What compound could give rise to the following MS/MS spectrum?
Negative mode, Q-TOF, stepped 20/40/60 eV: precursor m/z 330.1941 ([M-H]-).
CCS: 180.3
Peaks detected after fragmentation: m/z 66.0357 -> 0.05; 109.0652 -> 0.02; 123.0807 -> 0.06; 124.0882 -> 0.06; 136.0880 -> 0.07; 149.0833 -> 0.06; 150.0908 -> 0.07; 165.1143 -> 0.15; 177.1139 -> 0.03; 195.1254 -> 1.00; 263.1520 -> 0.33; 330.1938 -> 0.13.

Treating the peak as [M-H]- leaves a neutral of 330.1941 + 1.0073 = 331.2014 Da.
16 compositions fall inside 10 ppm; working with C17H25N5O2 (+1.7 ppm; RDBE 8).
Breaking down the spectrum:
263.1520 C13H19N4O2-, loss of C4H5N
195.1254 C9H15N4O-, loss of C8H9NO
165.1143 C8H13N4-, loss of C9H11NO2
150.0908 C9H12NO-, loss of C8H12N4O
136.0880 C7H10N3-, loss of C10H14N2O2
Assign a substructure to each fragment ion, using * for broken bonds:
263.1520 *C(C)CC(=O)N1CCOC(c2nc(C(C)C)n[nH]2)C1
195.1254 *N1CCOC(c2nc(C(C)C)n[nH]2)C1
136.0880 *CC(*)c1nc(C(C)C)n[nH]1
The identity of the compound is CC(C)c1n[nH]c(C2CN(C(=O)CC(C)n3cccc3)CCO2)n1, formula C17H25N5O2.
